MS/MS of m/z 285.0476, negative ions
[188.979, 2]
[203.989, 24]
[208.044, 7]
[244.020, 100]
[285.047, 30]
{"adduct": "[M-H]-", "formula": "C12H15ClN2O2S", "fragments": "244.020 C10H11ClNO2S-, 208.044 C10H10NO2S-, 203.989 C7H7ClNO2S-", "groups": "nitrile; sulfonamide; benzene ring; aryl chloride", "smiles": "c1c(C)ccc(S(=O)(=O)NC(CC)CC#N)c1Cl", "name": "2-chloro-N-(1-cyanobutan-2-yl)-4-methylbenzene-1-sulfonamide", "instrument": "Bruker timsTOF Pro 2", "collision_energy": "20 eV", "ccs": "160.5"}
